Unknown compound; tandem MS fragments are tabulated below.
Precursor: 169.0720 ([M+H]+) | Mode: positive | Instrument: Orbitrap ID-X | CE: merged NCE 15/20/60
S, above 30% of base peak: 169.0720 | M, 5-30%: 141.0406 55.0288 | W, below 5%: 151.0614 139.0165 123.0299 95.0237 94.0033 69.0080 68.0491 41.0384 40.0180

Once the [M+H]+ adduct is accounted for, M = 169.0720 - 1.0073 = 168.0647 Da.
Nothing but C6H8N4O2 fits inside 5 ppm (0.0 ppm off, RDBE 5).
Fragment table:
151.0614 C6H7N4O+, loss of water (H2O)
141.0406 C4H5N4O2+, loss of ethylene (C2H4)
68.0491 C4H6N+, loss of C2H3N3O2
55.0288 C2H3N2+, loss of C4H6N2O2
These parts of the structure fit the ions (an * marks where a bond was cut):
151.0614 *C(=O)C1=NC2=NCCCN2N1
Verdict: 4H,5H,6H,7H-[1,2,4]triazolo[1,5-a]pyrimidine-2-carboxylic acid, formula C6H8N4O2, SMILES N1=C(C(=O)O)NN2CCCN=C12.
Positional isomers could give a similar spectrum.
